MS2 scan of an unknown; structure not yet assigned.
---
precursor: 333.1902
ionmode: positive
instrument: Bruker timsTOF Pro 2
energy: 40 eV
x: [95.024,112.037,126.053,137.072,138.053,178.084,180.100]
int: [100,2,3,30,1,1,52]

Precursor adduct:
[M+H]+
What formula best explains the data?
C15H23F3N4O
Enter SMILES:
CC(C)n1nccc1C(=O)NCC1CCN(CC(F)(F)F)CC1
Compound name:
1-(propan-2-yl)-N-{[1-(2,2,2-trifluoroethyl)piperidin-4-yl]methyl}-1H-pyrazole-5-carboxamide
